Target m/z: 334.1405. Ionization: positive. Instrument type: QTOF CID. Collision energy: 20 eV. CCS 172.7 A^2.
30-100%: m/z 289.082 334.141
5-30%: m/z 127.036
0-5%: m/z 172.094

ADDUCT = [M+H]+
FORMULA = C14H21F2N3O2S
PRECURSOR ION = C14H22F2N3O2S+
NAME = ({1-[(2,6-difluorophenyl)methyl]piperidin-3-yl}sulfamoyl)dimethylamine
SMILES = CN(C)S(=O)(=O)NC1CCCN(Cc2c(F)cccc2F)C1
